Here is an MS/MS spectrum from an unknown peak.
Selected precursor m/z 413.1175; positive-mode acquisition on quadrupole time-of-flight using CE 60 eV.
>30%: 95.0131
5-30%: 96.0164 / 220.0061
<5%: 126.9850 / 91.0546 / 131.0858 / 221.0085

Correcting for [M+H]+, the parent compound comes out at 413.1175 - 1.0073 = 412.1102 Da.
Elemental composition C21H20N2O5S (+2.3 ppm, RDBE 13), picked from 237 formulas within 10 ppm.
Candidate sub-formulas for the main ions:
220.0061 C10H6NO3S+, loss of C11H15NO2
95.0131 C5H3O2+, loss of C16H18N2O3S
Fragments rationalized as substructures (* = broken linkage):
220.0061 *C(=O)c1ccc(NC(=O)c2ccco2)s1
95.0131 *C(=O)c1ccco1
Confirmed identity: 3-{[5-(furan-2-amido)thiophen-2-yl]formamido}-2-[(4-methylphenyl)methyl]propanoic acid, C21H20N2O5S, Cc1ccc(CC(CNC(=O)c2ccc(NC(=O)c3ccco3)s2)C(=O)O)cc1
